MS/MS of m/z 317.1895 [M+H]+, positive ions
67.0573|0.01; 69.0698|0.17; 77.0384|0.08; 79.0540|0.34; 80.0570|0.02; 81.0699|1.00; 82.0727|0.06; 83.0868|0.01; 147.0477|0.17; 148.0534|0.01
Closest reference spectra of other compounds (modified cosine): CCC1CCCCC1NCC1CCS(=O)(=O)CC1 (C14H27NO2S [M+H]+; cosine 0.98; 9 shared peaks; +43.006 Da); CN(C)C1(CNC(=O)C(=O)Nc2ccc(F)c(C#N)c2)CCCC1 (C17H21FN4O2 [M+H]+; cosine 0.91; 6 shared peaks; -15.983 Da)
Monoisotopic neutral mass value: 316.1821
Which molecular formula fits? C15H28N2O3S
What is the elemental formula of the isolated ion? C15H29N2O3S+
What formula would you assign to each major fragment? 147.0477 C6H11O2S+, 81.0699 C6H9+, 79.0540 C6H7+
Which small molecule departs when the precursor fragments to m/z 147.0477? C9H18N2O
Suggested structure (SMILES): CC(C)(NC(=O)NCC1CCS(=O)(=O)CC1)C1CCCC1
Instrument: Bruker timsTOF Pro 2
Collision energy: 60 eV
Collision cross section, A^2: 177.5
